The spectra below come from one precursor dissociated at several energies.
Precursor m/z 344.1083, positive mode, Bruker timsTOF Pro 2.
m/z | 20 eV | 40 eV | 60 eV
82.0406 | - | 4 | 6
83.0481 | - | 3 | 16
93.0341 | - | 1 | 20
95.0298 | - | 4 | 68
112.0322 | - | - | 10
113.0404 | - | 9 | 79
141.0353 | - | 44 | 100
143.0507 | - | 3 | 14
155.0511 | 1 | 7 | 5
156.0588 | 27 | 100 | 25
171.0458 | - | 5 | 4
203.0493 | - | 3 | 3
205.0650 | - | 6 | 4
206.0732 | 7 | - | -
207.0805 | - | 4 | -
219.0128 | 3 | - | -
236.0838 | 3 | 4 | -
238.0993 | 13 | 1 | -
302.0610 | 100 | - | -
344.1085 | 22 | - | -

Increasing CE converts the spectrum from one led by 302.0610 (C11H13FN3O4S+) to one led by 141.0353 (C7H6FO2+).
ADDUCT	[M+H]+
FRAGMENTS	302.0610 C11H13FN3O4S+; 143.0507 C7H8FO2+; 141.0353 C7H6FO2+; 113.0404 C6H6FO+; 95.0298 C6H4F+
FORMULA	C14H18FN3O4S
SMILES	COc1cc(F)c(S(=O)(=O)Nc2ccnn2C(C)C)cc1OC
